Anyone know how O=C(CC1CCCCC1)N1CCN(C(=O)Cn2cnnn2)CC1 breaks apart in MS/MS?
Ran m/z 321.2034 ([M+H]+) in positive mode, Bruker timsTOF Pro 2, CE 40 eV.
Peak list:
strong (>30%): 85.0764 97.1016 99.0922 112.0874
medium (5-30%): 69.0707 70.0655 83.0607 83.0859 84.0681 87.0924 126.0663 127.0870 141.1138 152.0825 169.1089
weak (<5%): 113.0707 124.0877 125.0709 125.0957 194.1546
